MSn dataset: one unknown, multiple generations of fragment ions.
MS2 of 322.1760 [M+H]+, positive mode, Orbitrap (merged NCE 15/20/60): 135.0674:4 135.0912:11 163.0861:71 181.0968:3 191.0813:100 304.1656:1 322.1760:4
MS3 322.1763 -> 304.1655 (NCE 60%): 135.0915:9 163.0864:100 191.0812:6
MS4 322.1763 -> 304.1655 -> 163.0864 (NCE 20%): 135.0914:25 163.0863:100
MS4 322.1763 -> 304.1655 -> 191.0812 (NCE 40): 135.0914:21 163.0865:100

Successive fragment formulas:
C16H24N3O4+ -(H2O)-> C16H22N3O3+ -(C7H11NO2)-> C9H11N2O+
C16H24N3O4+ -(H2O)-> C16H22N3O3+ -(C6H11NO)-> C10H11N2O2+
{"formula": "C16H23N3O4", "smiles": "C(CC(C)C)(NC(=O)Cn1nc2c(cc1=O)CCCC2)C(=O)O"}
